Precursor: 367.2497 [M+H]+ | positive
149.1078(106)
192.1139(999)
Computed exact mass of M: 366.2420
Formula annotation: C22H30N4O
Product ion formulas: 192.1139 C10H14N3O+; 149.1078 C9H13N2+
Structure, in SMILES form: C(Cc1cn2c(n1)CCCC2)NC(=O)N1CCC(Cc2ccccc2)CC1
Identify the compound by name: 4-benzyl-N-(2-{5H,6H,7H,8H-imidazo[1,2-a]pyridin-2-yl}ethyl)piperidine-1-carboxamide
Instrument: Bruker timsTOF Pro 2
Energy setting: 40 eV
Collision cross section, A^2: 200.4
